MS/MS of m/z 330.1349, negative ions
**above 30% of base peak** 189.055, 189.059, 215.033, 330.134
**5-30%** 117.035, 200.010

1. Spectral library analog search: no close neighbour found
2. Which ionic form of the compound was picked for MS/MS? [M-H]-
3. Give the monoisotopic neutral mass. 331.1420
4. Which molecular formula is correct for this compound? C18H21NO5
5. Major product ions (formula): 215.033 C12H7O4-; 200.010 C11H4O4-; 189.055 C11H9O3-; 117.035 C8H5O-
6. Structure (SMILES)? COc1ccc2c(CC(=O)N3CC(C)OC(C)C3)cc(=O)oc2c1
7. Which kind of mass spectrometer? Bruker timsTOF Pro 2
8. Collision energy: stepped 20/40/60 eV
9. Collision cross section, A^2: 186.4
